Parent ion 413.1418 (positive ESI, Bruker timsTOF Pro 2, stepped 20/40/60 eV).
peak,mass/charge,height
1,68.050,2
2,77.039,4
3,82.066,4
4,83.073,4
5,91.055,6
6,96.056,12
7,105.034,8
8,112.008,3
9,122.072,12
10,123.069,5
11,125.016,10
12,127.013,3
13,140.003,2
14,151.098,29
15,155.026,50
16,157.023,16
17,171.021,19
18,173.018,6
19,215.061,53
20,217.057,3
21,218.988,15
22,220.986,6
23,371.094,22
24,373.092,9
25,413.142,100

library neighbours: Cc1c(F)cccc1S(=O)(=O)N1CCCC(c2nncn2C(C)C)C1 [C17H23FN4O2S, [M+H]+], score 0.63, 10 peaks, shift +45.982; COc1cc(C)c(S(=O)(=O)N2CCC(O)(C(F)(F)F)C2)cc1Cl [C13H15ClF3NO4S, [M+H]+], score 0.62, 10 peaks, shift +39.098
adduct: [M+H]+
formula: C18H25ClN4O3S
smiles: COc1cc(C)c(S(=O)(=O)N2CCCC(c3nncn3C(C)C)C2)cc1Cl
